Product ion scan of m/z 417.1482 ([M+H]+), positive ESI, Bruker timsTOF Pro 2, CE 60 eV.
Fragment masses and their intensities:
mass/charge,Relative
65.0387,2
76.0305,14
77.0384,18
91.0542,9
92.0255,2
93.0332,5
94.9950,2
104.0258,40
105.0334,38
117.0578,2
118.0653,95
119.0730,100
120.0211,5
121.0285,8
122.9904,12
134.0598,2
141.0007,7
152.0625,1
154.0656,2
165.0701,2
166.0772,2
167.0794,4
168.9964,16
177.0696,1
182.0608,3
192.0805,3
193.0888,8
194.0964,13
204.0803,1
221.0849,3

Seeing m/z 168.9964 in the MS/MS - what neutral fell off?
C14H20N2O2
Which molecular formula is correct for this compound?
C21H24N2O5S
RDBE:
11
What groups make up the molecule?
ester; amide; aniline nitrogen; sulfonamide; benzene ring
Annotation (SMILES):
CC(C)CNC(=O)COC(=O)c1cccc(S(=O)(=O)N2CCc3ccccc32)c1
